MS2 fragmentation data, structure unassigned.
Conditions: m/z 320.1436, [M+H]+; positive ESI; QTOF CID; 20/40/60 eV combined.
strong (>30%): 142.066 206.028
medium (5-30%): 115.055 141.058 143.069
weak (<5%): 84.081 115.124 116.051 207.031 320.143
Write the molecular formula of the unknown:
C16H21N3O2S
Translate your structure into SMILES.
CNCC1CCCN1S(=O)(=O)Cc1cccc2cccnc12
